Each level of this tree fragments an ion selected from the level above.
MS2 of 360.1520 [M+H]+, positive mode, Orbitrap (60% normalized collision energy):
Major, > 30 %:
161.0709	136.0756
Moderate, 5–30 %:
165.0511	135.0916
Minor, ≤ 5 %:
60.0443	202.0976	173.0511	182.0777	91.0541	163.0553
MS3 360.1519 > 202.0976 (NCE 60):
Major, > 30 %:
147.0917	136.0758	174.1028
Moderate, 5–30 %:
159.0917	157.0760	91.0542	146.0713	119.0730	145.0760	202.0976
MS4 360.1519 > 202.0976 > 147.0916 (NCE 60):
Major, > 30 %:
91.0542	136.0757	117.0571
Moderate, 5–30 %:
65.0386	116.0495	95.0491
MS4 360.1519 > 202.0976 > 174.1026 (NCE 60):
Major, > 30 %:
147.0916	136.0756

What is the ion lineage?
C19H20F2N3O2+ -(C8H8F2O)-> C11H12N3O+ -(C2HNO)-> C9H11N2+
C19H20F2N3O2+ -(C8H8F2O)-> C11H12N3O+ -(CO)-> C10H12N3+
{"formula": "C19H19F2N3O2", "smiles": "O=C(Nc1ccc2c(n1)CCC2)N1CC(O)CC1c1ccc(F)c(F)c1"}
